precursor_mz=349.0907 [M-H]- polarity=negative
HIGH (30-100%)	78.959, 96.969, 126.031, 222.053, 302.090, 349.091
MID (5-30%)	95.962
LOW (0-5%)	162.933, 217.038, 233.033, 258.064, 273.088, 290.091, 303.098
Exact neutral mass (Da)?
350.0991
Formula:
C11H19N4O7P
Formula, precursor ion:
C11H18N4O7P-
Key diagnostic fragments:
96.969 = dihydrogen phosphate, 78.959 = metaphosphate
Enter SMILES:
[N+](=O)([O-])c1cnc(C)n1CC(CN1CCOCC1)OP(=O)(O)O
Compound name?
Dextrorotation nimorazole phosphate ester
Instrument:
Orbitrap ID-X
Which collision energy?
NCE 20
